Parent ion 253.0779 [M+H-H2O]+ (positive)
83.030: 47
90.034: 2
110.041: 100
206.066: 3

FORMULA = C15H11FN2O2
FRAGMENTS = 110.041 C6H5FN+
RDBE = 11
SMILES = O=C(NCc1ncccc1F)c1coc2ccccc12
NAME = N-[(3-fluoropyridin-2-yl)methyl]-1-benzofuran-3-carboxamide
INSTRUMENT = Bruker timsTOF Pro 2
COLLISION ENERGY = 40 eV
CCS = 151.9
